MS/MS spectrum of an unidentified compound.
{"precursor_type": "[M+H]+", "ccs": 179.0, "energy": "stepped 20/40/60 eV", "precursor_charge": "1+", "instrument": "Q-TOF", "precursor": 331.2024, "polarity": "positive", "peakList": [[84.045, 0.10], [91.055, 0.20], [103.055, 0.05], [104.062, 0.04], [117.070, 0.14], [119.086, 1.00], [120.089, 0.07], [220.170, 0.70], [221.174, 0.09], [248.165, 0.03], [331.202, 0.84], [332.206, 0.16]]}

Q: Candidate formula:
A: C19H26N2O3
Q: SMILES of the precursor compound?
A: Cc1ccc(CCN(CC2CCCO2)C(=O)C2CCC(=O)N2)cc1
